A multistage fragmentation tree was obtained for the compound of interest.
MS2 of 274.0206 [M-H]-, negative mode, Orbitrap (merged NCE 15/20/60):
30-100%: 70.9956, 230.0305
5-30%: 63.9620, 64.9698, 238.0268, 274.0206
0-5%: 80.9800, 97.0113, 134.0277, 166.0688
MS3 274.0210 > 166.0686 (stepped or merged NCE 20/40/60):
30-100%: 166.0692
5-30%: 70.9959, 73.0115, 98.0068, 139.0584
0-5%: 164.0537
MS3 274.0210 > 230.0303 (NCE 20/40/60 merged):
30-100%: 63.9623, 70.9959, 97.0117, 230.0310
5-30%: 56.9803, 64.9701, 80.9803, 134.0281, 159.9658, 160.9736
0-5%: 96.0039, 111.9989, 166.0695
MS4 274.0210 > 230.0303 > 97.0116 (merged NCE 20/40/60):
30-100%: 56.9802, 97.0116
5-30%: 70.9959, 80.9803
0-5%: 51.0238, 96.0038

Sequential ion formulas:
C10H12NO4S2- -(CO2)-> C9H12NO2S2- -(C4H7NO2S)-> C5H5S-
Question: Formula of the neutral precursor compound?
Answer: C10H13NO4S2
Question: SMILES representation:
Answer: Cc1cc(S(=O)(=O)N2CCCC2)sc1C(=O)O
